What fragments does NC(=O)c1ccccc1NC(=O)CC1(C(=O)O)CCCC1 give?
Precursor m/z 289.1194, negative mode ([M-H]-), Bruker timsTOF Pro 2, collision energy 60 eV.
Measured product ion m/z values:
S, over 30%:
117.0452
M, 5 to 30%:
158.0482, 92.0502, 152.0711, 197.0719
W, up to 5%:
159.0557, 157.0406, 227.1188, 182.0469
